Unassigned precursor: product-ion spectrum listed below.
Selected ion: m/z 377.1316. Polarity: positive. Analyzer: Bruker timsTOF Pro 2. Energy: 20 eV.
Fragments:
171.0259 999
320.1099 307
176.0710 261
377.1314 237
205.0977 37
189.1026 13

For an [M+H]+ ion, the uncharged species has mass 377.1316 - 1.0073 = 376.1243 Da.
formula_candidates=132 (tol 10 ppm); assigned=C19H18F2N2O4; error=+2.3 ppm; rdbe=11
Major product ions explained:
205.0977 C11H13N2O2+, loss of C8H6F2O2
176.0710 C10H10NO2+, loss of C9H9F2NO2
171.0259 C8H5F2O2+, loss of C11H14N2O2
Record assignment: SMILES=CN(Cc1ccc2c(c1)OC(F)(F)O2)C(=O)c1cc2c([nH]c1=O)CCCC2; formula=C19H18F2N2O4
